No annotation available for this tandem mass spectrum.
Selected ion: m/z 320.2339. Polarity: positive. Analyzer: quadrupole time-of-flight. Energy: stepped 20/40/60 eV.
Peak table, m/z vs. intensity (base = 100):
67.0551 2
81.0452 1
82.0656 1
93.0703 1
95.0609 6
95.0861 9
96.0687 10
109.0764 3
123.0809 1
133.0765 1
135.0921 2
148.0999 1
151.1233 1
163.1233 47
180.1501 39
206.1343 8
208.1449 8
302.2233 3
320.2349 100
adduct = [M+H]+
formula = C18H29N3O2
smiles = Cn1ccnc1CC1CCN(C(=O)C(O)C2CCCCC2)CC1
